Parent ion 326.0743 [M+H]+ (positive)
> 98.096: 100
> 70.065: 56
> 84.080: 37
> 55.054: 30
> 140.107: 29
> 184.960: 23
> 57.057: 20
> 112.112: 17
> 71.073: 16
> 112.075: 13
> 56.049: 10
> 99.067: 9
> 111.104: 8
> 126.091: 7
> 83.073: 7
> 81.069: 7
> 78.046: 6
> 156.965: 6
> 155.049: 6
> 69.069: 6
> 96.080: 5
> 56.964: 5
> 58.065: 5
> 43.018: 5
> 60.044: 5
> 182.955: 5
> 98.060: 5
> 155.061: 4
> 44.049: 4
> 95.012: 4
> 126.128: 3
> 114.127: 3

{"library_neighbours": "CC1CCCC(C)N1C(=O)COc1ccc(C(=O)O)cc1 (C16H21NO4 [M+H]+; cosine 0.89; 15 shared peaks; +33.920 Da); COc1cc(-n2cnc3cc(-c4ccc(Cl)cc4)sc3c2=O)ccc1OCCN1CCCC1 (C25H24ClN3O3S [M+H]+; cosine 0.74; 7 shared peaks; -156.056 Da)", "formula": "C15H20BrNO2", "precursor_ion": "C15H21BrNO2+", "fragments": "98.096 C6H12N+, 84.080 C5H10N+, 70.065 C4H8N+", "diagnostic_ions": "84.080 = tetrahydropyridinium (piperidine type)", "rdbe": "6", "smiles": "CC1CCCC(C)N1C(=O)COc1ccc(Br)cc1", "instrument": "Orbitrap ID-X", "collision_energy": "NCE 60"}
